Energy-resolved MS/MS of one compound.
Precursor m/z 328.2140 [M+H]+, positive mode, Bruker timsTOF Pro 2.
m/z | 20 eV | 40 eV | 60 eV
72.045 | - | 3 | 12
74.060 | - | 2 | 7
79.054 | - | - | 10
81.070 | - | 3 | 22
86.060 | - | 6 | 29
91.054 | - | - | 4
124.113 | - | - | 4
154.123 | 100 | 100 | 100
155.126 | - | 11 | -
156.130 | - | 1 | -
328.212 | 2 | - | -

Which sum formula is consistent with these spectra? C18H25N5O. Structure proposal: C1CCC2C(C1)OCCN2Cc1nnnn1-c1c(C)cccc1C.
